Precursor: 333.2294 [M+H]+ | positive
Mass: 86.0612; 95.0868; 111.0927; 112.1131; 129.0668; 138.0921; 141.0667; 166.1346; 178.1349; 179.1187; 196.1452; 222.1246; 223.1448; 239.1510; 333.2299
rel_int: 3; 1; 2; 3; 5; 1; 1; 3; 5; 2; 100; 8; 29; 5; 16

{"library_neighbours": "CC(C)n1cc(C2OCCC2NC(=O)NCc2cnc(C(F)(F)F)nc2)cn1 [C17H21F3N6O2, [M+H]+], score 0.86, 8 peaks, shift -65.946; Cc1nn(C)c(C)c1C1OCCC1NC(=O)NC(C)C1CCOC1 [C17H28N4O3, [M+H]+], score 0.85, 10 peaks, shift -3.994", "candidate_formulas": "C18H28N4O2 (+2.7 ppm), C17H33ClN2O2 (-2.8 ppm), C11H25FN10O (+7.3 ppm), C15H32N4O2S (-7.4 ppm); 14 CHNOPSFCl formulas within 10 ppm", "formula": "C18H28N4O2", "rdbe": "7", "groups": "urea; pyrazole", "smiles": "C1CC1C1(CNC(=O)NC2CCOC2c2c(C)nn(C)c2C)CC1", "instrument": "Bruker timsTOF Pro 2", "collision_energy": "20 eV", "ccs": "185.7"}
